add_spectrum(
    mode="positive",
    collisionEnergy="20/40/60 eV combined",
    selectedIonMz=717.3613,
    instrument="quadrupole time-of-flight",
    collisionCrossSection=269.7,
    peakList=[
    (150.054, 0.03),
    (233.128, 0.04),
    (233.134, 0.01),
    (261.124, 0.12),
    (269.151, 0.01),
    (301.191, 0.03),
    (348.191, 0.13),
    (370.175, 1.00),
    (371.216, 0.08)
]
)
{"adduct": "[2M+Na]+", "formula": "C18H25N3O4", "fragments": "370.175 C18H25N3NaO4+, 261.124 C14H17N2O3+, 233.128 C13H17N2O2+", "smiles": "Cc1nc(C2CC2)oc1C(=O)N1CCCCC1C(=O)N1CCOCC1"}
